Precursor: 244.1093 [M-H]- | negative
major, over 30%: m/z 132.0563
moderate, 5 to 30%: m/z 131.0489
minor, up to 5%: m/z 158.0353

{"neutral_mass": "245.1164", "formula": "C13H15N3O2", "rdbe": "8", "groups": "amide, benzene ring, imidazole", "smiles": "O=C(Nc1nc2ccccc2[nH]1)C1CCOCC1", "instrument": "Bruker timsTOF Pro 2", "collision_energy": "60 eV", "ccs": "167.8"}
